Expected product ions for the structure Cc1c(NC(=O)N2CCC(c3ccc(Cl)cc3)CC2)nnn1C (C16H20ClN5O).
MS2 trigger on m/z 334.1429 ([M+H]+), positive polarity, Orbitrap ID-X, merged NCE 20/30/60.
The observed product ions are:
# > 30 %
125.0152 [C7H6Cl+] 139.0614 [C5H7N4O+] 196.0888 [C11H15ClN+] 334.1429 [C16H21ClN5O+]
# 5–30 %
56.0494 [C3H6N+] 70.0287 [C3H4NO+] 83.0603 [C4H7N2+] 111.0552 [C5H7N2O+] 129.0699 [C10H9+] 143.0856 [C11H11+] 144.0934 [C11H12+] 151.0310 [C9H8Cl+] 179.0624 [C11H12Cl+] 222.0682 [C12H13ClNO+] 263.1312
# ≤ 5 %
84.0807 [C5H10N+]
